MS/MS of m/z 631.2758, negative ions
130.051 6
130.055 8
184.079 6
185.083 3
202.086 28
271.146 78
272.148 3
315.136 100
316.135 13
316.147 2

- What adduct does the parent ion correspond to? [2M-H]-
- Best-fit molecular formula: C17H20N2O4
- Label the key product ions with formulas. 315.136 C17H19N2O4-, 271.146 C16H19N2O2-, 130.051 C5H8NO3-
- Determine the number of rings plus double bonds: 9
- Propose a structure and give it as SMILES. O=C(O)C1COCCN1C(=O)CCCc1c[nH]c2ccccc12
- MS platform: Bruker timsTOF Pro 2
- Which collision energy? 40 eV
- CCS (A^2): 242.6
